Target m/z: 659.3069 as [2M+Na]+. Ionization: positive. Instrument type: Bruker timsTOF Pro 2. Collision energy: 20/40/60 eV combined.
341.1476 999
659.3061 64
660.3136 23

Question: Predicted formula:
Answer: C17H22N2O4
Question: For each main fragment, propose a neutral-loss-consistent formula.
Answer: 341.1476 C17H22N2NaO4+
Question: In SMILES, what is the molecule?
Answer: O=C(O)C1CC2CCC1CN(C(=O)c1coc(C3CCC3)n1)C2
